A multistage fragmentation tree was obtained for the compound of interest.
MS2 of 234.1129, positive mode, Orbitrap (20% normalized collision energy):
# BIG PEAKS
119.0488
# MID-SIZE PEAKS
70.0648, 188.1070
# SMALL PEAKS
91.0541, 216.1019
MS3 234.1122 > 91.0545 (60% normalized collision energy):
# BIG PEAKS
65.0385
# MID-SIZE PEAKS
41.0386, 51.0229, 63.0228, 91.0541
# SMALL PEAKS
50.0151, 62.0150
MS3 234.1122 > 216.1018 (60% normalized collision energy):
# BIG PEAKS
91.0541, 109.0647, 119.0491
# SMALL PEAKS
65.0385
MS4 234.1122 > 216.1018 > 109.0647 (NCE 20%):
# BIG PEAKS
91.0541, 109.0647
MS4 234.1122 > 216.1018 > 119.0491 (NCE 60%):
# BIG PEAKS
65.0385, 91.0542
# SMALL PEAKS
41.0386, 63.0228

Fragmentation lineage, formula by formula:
C13H16NO3+ -(C6H9NO3)-> C7H7+
C13H16NO3+ -(H2O)-> C13H14NO2+ -(C5H7NO)-> C8H7O+
ADDUCT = [M+H]+
FORMULA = C13H15NO3
SMILES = Cc1cccc(C(=O)NC2(C(=O)O)CCC2)c1
